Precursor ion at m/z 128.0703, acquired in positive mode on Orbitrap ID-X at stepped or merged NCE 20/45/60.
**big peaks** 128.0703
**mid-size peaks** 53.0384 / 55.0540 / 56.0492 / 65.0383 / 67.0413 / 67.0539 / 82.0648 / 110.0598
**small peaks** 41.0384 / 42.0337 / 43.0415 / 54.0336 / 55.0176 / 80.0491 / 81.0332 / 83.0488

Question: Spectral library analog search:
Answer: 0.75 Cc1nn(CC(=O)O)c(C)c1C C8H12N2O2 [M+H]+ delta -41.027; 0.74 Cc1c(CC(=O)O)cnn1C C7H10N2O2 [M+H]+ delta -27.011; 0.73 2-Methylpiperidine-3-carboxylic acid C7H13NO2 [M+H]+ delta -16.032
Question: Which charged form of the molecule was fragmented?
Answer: [M+H]+
Question: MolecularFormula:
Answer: C6H9NO2
Question: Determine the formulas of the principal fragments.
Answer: 110.0598 C6H8NO+, 82.0648 C5H8N+, 56.0492 C3H6N+
Question: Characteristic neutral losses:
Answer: H2O (water) to 110.0598; CH2O2 (formic acid (or H2O + CO)) to 82.0648
Question: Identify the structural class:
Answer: Carboxylic acids and derivatives
Question: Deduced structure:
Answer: O=C(O)C12CC(CN1)C2
